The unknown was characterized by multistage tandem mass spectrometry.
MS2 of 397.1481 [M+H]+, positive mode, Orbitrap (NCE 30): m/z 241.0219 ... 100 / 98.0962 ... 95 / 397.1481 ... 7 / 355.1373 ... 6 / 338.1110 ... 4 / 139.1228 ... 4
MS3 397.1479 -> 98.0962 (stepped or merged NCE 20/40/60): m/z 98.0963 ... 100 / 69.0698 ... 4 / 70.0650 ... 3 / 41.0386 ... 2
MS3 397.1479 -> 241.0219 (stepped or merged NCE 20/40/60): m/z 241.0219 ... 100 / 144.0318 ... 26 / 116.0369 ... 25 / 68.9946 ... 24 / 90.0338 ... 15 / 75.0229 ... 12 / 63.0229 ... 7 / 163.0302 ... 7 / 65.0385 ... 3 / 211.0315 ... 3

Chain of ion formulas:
C18H20F3N4O3+ -(C12H8F3N3O3)-> C6H12N+
C18H20F3N4O3+ -(C8H16N2O)-> C10H4F3N2O2+
FORMULA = C18H19F3N4O3
SMILES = CC(=O)NCC1CCN(C(=O)c2ccc(-c3noc(C(F)(F)F)n3)cc2)CC1
